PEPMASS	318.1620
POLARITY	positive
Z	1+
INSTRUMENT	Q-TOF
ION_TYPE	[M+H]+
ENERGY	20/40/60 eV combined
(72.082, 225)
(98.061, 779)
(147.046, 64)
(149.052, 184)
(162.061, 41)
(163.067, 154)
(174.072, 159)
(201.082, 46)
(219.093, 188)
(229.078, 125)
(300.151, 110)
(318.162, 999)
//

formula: C17H20FN3O2
smiles: N#Cc1cc(F)ccc1N1CCCC(O)(C(=O)N2CCCC2)C1
